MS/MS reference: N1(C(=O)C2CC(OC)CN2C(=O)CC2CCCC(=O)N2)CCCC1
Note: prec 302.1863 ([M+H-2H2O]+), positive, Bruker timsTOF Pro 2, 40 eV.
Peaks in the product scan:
165.1025: 999, 109.0758: 979, 96.0808: 123, 93.0693: 192, 91.0538: 139, 91.0514: 69, 84.0805: 479, 79.0529: 84, 78.0457: 97, 77.0371: 236, 67.0554: 132, 65.0385: 131
Collision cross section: 171.7
